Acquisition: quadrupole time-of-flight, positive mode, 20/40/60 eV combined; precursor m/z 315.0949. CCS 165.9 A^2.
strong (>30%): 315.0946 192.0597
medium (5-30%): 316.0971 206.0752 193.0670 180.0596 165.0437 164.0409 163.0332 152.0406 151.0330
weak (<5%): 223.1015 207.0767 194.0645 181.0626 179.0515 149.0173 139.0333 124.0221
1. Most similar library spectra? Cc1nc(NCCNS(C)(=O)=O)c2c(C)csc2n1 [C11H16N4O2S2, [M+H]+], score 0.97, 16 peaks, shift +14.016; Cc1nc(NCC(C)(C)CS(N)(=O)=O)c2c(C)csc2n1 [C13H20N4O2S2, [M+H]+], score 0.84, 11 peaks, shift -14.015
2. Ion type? [M+H]+
3. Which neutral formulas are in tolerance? C12H18N4O2S2 (+1.6 ppm), C9H16F6N2OS (-3.6 ppm), C10H15N6O4P (-5.1 ppm), C12H12F6N2O (+7.1 ppm); 65 CHNOPSFCl formulas within 10 ppm
4. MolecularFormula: C12H18N4O2S2
5. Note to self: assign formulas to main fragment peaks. 206.0752 C10H12N3S+; 192.0597 C9H10N3S+; 180.0596 C8H10N3S+; 164.0409 C8H8N2S+; 163.0332 C8H7N2S+
6. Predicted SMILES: Cc1csc2nc(C)nc(NCCNS(=O)(=O)CC)c12
